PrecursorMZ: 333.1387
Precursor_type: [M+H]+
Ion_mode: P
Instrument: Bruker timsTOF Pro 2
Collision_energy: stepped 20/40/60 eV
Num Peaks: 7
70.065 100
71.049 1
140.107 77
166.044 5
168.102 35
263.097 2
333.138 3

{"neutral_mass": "332.1307", "precursor_ion": "C16H21N4O2S+", "fragments": "168.102 C9H14NO2+; 140.107 C8H14NO+; 70.065 C4H8N+", "diagnostic_ions": "70.065 = pyrrolinium (proline/pyrrolidine immonium)", "formula": "C16H20N4O2S", "rdbe": "9", "groups": "amide, pyrrolidine, thiophene, pyrazole", "smiles": "CCCC(=O)N1CCCC1C(=O)Nc1cc(-c2cccs2)n[nH]1"}
